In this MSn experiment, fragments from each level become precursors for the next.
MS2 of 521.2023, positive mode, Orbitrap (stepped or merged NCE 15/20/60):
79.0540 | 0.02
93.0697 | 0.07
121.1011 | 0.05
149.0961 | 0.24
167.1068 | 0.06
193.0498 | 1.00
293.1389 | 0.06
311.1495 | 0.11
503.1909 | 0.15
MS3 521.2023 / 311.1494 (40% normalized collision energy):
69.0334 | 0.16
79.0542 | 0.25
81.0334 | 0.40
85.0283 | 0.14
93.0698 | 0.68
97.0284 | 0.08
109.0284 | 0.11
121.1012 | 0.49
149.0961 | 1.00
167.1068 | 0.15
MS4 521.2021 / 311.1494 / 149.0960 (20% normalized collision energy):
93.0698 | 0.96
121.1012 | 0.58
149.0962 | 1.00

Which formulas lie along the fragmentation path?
C26H33O11+, minus C10H10O5 gives C16H23O6+, minus C6H10O5 gives C10H13O+
Ionized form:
[M+H]+
Molecular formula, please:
C26H32O11
Into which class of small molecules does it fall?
Saccharolipids
Natural-product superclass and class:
Polyketides / Chromanes
Name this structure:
cypellocarpin C
Candidate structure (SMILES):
Cc1cc(=O)c2c(O)cc(OC3OC(COC(=O)C4=CCC(C(C)(C)O)CC4)C(O)C(O)C3O)cc2o1
